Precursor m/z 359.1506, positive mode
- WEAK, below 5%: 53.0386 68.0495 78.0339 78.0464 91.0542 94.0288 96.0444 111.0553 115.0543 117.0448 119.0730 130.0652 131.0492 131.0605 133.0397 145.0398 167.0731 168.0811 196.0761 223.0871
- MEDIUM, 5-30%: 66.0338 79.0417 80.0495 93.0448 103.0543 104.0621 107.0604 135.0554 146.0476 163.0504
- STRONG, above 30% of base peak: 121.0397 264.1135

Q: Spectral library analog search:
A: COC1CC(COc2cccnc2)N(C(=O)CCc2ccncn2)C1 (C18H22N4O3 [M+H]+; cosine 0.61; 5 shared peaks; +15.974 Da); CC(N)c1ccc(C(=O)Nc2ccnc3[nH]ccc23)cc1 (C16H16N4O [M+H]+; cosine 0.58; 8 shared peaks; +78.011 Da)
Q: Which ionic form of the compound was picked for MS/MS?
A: [M+H]+
Q: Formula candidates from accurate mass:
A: C21H18N4O2 (+1.0 ppm), C11H24F2N6OS2 (+3.4 ppm), C11H19FN10OS (-4.1 ppm), C11H25ClFN6O2P (-4.4 ppm), C20H22O6 (+4.7 ppm); 42 CHNOPSFCl formulas within 5 ppm
Q: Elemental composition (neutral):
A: C21H18N4O2
Q: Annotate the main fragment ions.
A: 264.1135 C16H14N3O+, 104.0621 C8H8+, 93.0448 C5H5N2+, 80.0495 C5H6N+, 79.0417 C5H5N+
Q: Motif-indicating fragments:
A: 91.0542 = benzyl/tropylium
Q: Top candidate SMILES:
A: C(Oc1ccccn1)c1ccc(Cc2cc(-c3cccnc3N)on2)cc1
Q: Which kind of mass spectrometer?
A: Orbitrap ID-X, MSn scans merged into one pseudo-MS2
Q: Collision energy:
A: NCE 15/20/40/60 merged
